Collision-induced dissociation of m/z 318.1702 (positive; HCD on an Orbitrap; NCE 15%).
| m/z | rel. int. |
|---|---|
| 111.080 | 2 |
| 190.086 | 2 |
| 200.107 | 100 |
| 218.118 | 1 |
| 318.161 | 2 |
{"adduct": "[M+H]+", "candidate_formulas": "C9H25FN5O4P (+0.3 ppm), C18H23NO4 (+0.7 ppm), C13H26F3NO2S (-2.2 ppm), C19H19N5 (-3.5 ppm), C13H23F4NO3 (+4.8 ppm); 14 CHNOPSFCl formulas within 5 ppm", "formula": "C18H23NO4", "smiles": "CCCN1C(=O)C(O)(C2COC(C)(C)CC2=O)c2ccccc21"}
